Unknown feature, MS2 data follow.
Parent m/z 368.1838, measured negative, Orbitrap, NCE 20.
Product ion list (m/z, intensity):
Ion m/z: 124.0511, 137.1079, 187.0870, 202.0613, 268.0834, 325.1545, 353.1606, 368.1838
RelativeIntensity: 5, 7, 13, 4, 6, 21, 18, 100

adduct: [M-H]-
neutral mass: 369.1913
fragments: 353.1606 C17H19N7O2-; 137.1079 C8H13N2-; 124.0511 C5H6N3O-
neutral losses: CH3 (a methyl radical) to 353.1606
formula: C18H23N7O2
rdbe: 11
groups: amide; methoxy; benzene ring; pyrazole
smiles: Cc1nnnn1-c1cc(NC(=O)c2cnn(C(C)(C)C)c2C)ccc1OC
